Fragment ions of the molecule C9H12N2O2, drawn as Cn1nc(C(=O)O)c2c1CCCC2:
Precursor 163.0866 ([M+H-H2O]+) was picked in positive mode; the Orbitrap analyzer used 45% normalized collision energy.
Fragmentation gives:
|peak_mz|RA|annotation|
|:-:|:-:|:-:|
|42.0336|45||
|65.0383|8||
|66.0334|19||
|67.0538|68||
|68.0490|29||
|77.0383|9||
|79.0539|11||
|93.0443|11|C5H5N2+|
|93.0567|12|C6H7N+|
|94.0648|27||
|95.0486|15||
|135.0548|34|C7H7N2O+|
|163.0862|100|C9H11N2O+|
